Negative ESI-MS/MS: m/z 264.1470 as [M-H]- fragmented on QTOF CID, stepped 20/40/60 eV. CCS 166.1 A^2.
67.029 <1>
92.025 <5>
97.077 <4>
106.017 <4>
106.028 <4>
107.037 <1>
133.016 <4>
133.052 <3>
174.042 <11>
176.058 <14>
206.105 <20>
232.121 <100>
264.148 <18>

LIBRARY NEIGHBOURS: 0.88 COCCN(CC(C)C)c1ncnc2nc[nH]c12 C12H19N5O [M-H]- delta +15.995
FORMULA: C12H19N5O2
FRAGMENTS: 232.121 C11H14N5O-, 206.105 C9H12N5O-, 176.058 C7H6N5O-, 174.042 C7H4N5O-, 133.016 C5HN4O-
SMILES: COCCN(CC(C)C)c1nc(=O)c2cn[nH]c2[nH]1
